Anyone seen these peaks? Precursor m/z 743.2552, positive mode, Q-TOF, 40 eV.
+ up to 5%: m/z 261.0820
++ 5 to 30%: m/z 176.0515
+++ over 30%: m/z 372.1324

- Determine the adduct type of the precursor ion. [2M+H]+
- Give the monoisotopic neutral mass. 371.1245
- Determine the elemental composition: C20H16F3N3O
